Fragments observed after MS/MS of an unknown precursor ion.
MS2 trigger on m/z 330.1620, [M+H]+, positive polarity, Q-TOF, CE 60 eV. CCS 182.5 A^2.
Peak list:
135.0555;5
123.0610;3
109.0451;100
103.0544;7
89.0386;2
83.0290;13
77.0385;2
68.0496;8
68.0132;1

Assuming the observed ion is [M+H]+, M is 330.1620 - 1.0073 = 329.1547 Da.
Considering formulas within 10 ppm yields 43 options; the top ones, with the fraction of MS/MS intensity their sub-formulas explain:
C11H20FN9S +0.3 ppm, 100%
C18H20FN3O2 +2.3 ppm, 100%
C13H18F3N7 -8.7 ppm, 100%
The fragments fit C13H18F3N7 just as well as C18H20FN3O2, but the true formula is C18H20FN3O2 (+2.3 ppm, RDBE 10).
Fragments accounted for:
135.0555 C7H7N2O+, loss of C11H14FNO
123.0610 C8H8F+, loss of C10H13N3O2
109.0451 C7H6F+, loss of C11H15N3O2; fluorobenzyl
103.0544 C8H7+, loss of C10H14FN3O2
68.0496 C4H6N+, loss of C14H15FN2O2
The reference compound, CC(C)(CNC(=O)c1cc(=O)[nH]c(C2CC2)n1)c1ccccc1F, has the formula C18H20FN3O2.
